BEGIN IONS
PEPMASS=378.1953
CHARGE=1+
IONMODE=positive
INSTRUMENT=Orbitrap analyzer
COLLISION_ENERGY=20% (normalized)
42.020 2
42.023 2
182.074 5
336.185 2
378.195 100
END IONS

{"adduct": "[M+H]+", "neutral_mass": "377.1885", "candidate_formulas": "C18H27N5O2S (-1.4 ppm), C15H25F2N5O4 (+1.5 ppm), C11H30ClFN7O2P (+2.4 ppm), C20H28ClN3O2 (+2.7 ppm), C14H30ClF2N3O4 (-3.4 ppm); 27 CHNOPSFCl formulas within 5 ppm", "formula": "C18H27N5O2S", "fragments": "182.074 C8H12N3S+", "smiles": "CC(=O)N1CCN(CC#CCOC2CCN(c3nc(C)ns3)CC2)CC1", "name": "1-[4-(4-{[1-(3-methyl-1,2,4-thiadiazol-5-yl)piperidin-4-yl]oxy}but-2-yn-1-yl)piperazin-1-yl]ethan-1-one"}
